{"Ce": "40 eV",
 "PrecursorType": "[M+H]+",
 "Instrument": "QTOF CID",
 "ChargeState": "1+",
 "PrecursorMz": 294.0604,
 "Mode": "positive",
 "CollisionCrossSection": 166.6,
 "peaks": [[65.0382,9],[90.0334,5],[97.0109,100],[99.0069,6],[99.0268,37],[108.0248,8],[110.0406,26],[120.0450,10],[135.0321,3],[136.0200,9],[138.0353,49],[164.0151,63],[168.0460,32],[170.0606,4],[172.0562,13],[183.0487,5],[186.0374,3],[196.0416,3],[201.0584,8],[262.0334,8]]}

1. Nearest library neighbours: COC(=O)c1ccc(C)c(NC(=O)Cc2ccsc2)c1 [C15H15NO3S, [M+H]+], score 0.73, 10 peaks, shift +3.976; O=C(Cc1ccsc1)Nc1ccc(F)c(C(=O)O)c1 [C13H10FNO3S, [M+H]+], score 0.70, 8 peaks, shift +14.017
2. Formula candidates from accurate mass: C12H6F3N5O (+2.3 ppm), C14H12FNO3S (+3.2 ppm), C13H15Cl2F2N (-6.3 ppm); 52 CHNOPSFCl formulas within 10 ppm
3. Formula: C14H12FNO3S
4. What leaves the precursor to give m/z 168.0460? C6H6OS
5. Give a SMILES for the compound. COC(=O)c1ccc(F)c(NC(=O)Cc2cccs2)c1
